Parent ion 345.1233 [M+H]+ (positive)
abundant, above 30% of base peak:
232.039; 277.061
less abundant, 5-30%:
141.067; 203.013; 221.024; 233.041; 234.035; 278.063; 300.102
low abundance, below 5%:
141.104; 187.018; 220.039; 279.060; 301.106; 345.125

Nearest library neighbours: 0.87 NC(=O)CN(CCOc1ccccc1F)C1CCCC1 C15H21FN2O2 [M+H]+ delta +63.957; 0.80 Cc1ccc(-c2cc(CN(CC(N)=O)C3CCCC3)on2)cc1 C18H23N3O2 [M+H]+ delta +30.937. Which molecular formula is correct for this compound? C13H20N4O5S. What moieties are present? amide, sulfonamide, pyrimidine. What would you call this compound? 2-(N-cyclopentyl-1,3-dimethyl-2,4-dioxo-1,2,3,4-tetrahydropyrimidine-5-sulfonamido)acetamide. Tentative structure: Cn1cc(S(=O)(=O)N(CC(N)=O)C2CCCC2)c(=O)n(C)c1=O. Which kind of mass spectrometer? Bruker timsTOF Pro 2. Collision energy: 20 eV. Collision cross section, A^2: 174.8.
